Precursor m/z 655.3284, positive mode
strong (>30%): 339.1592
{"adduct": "[2M+Na]+", "neutral_mass": "316.1699", "formula": "C17H21FN4O", "precursor_ion": "C34H42F2N8NaO2+", "fragments": "339.1592 C17H21FN4NaO+", "instrument": "Bruker timsTOF Pro 2", "collision_energy": "60 eV", "ccs": "254.2"}
